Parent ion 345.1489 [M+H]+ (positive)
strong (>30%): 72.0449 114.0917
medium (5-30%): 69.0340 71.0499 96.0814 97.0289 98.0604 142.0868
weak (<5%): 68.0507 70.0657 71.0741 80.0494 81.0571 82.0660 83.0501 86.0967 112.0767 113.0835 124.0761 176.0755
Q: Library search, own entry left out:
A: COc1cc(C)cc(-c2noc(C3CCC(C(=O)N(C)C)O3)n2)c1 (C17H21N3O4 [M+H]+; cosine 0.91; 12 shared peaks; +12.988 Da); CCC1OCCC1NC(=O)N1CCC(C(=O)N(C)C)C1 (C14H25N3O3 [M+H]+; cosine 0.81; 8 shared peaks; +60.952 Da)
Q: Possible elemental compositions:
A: C15H24N2O5S (+3.0 ppm), C18H29ClS2 (+4.9 ppm), C12H26Cl2N4O3 (+10.0 ppm); 69 CHNOPSFCl formulas within 10 ppm
Q: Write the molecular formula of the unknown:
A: C15H24N2O5S
Q: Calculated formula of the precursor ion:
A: C15H25N2O5S+
Q: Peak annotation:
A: 114.0917 C6H12NO+, 72.0449 C3H6NO+, 69.0340 C4H5O+
Q: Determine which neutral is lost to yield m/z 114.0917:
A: C9H13NO4S
Q: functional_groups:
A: amide; sulfone
Q: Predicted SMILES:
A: CN(C)C(=O)C1CCC(C(=O)N(C2CC2)C2CCS(=O)(=O)C2)O1
Q: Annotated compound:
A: (2S,5R)-N2-cyclopropyl-N2-(1,1-dioxo-1lambda6-thiolan-3-yl)-N5,N5-dimethyloxolane-2,5-dicarboxamide
Q: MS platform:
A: Bruker timsTOF Pro 2
Q: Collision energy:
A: 60 eV
Q: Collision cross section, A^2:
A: 178.6
